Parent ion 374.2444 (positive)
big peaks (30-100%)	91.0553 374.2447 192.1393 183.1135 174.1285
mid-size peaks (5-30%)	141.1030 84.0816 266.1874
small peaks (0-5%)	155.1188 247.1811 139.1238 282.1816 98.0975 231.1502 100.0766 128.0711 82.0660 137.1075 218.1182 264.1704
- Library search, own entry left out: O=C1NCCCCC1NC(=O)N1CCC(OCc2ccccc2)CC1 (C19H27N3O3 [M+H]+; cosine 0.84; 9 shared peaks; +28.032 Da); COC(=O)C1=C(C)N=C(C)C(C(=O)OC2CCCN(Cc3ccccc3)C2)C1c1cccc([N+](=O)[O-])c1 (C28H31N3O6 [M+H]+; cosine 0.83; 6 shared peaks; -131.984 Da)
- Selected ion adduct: [M+H]+
- Neutral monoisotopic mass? 373.2365
- Based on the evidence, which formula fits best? C21H31N3O3
- Key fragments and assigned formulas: 192.1393 C12H18NO+; 183.1135 C9H15N2O2+; 91.0553 C7H7+
- Are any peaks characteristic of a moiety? 91.0553 = benzyl/tropylium; 84.0816 = tetrahydropyridinium (piperidine type)
- Top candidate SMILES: CC(=O)N1CCC(CNC(=O)N2CCC(OCc3ccccc3)CC2)CC1
- Record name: N-[(1-acetylpiperidin-4-yl)methyl]-4-(benzyloxy)piperidine-1-carboxamide
- MS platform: Bruker timsTOF Pro 2
- Which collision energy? 20/40/60 eV combined
- CCS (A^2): 192.4
